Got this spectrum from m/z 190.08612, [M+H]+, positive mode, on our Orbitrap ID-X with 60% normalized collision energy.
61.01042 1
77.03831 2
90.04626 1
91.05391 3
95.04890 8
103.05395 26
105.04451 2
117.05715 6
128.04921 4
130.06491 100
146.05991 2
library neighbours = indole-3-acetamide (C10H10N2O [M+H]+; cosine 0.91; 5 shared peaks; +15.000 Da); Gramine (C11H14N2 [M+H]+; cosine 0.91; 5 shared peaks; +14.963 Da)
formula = C11H11NO2
neutral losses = C2H4O2 (acetic acid) to 130.06491
smiles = c1cc2ccccc2n1CCC(=O)O
name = 3-(1H-indol-1-yl)propanoic acid
